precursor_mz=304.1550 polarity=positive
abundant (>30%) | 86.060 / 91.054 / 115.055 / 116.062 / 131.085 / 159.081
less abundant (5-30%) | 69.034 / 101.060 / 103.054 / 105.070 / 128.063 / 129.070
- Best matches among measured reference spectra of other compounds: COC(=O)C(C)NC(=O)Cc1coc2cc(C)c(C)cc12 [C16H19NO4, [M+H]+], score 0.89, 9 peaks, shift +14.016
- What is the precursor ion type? [M+H]+
- Candidate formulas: C17H21NO4 (+2.2 ppm), C15H23F2NOS (+2.9 ppm), C10H18FN7O3 (+7.3 ppm), C12H19F2N5O2 (-9.8 ppm); 23 CHNOPSFCl formulas within 10 ppm
- Which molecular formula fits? C17H21NO4
- Top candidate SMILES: COC(=O)CCCNC(=O)Cc1coc2c(C)c(C)ccc12
- Instrument: Bruker timsTOF Pro 2
- CE: 60 eV
- CCS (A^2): 174.2
